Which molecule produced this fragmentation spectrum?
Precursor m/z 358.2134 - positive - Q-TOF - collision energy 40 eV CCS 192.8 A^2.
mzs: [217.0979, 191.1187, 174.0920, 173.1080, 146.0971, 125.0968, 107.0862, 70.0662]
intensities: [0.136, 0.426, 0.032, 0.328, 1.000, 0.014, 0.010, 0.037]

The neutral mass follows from [M+H]+ as 358.2134 - 1.0073 = 357.2061 Da.
Tolerance 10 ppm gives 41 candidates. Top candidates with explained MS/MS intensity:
C13H27N9OS +0.5 ppm, 100%
C18H32NO4P -2.2 ppm, 98%
C20H27N3O3 +2.5 ppm, 100%
C18H24FN7 -4.5 ppm, 93%
C18H26F3N3O +9.3 ppm, 100%
Tied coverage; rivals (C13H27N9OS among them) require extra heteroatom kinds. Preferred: C20H27N3O3, +2.5 ppm, RDBE 9.
Identify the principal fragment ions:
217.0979 C12H13N2O2+, loss of C8H15NO
191.1187 C11H15N2O+, loss of C9H13NO2
174.0920 C11H12NO+, loss of C9H16N2O2
173.1080 C11H13N2+, loss of C9H15NO3
146.0971 C10H12N+, loss of C10H16N2O3
70.0662 C4H8N+, loss of C16H20N2O3
Pretty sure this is O=C(NC1CCCN(c2ccccc2)C1=O)NC1CCCC2OCCC12 - formula checks out as C20H27N3O3.
